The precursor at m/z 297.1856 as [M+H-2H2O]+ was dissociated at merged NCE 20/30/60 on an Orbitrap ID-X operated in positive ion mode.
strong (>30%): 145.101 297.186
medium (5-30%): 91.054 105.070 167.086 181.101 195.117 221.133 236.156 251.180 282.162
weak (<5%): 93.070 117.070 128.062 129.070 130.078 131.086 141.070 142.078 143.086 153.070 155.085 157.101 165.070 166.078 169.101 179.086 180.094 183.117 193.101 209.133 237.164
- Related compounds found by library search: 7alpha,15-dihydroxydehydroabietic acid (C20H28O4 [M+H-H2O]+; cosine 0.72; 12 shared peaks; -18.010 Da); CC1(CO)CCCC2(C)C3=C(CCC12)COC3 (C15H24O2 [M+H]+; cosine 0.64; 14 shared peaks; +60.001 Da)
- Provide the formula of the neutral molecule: C20H28O4
- Formula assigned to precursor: C20H25O2+
- Top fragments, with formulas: 251.180 C19H23+, 195.117 C15H15+, 145.101 C11H13+
